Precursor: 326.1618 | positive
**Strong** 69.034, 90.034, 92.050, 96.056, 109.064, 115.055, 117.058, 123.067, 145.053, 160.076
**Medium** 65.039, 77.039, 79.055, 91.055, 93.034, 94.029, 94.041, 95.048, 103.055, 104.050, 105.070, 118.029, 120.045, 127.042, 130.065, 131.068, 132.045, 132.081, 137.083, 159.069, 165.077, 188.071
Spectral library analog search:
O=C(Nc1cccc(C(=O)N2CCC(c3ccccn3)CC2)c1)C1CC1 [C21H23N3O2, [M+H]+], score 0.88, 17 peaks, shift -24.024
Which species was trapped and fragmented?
[M+H]+
Neutral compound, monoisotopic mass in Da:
325.1539
Which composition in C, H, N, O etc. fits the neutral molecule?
C17H19N5O2
Annotate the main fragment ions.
160.076 C10H10NO+; 145.053 C7H5N4+; 123.067 C5H7N4+; 117.058 C8H7N+; 96.056 C4H6N3+; 92.050 C6H6N+; 90.034 C6H4N+; 69.034 C4H5O+
Proposed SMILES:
CN(C)c1ncncc1NC(=O)c1cccc(NC(=O)C2CC2)c1
Which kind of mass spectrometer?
Bruker timsTOF Pro 2
Energy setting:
60 eV
CCS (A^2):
182.3
